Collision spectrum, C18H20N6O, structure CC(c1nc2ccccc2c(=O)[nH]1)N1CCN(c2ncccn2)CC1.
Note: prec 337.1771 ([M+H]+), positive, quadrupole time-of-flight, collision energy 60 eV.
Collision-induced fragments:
70.0655 = 2 C4H8N+; 78.0339 = 6; 79.0292 = 19 C4H3N2+; 80.0499 = 5; 95.0607 = 6; 96.0564 = 6 C4H6N3+; 105.0449 = 2 C6H5N2+; 106.0405 = 7 C5H4N3+; 108.0562 = 2 C5H6N3+; 119.0603 = 3 C7H7N2+; 120.0558 = 5 C6H6N3+; 121.0767 = 3 C7H9N2+; 122.0715 = 50 C6H8N3+; 131.0608 = 4 C8H7N2+; 133.0637 = 15; 146.0717 = 2 C8H8N3+; 148.0874 = 100 C8H10N3+; 162.0904 = 4; 173.0712 = 2 C10H9N2O+.
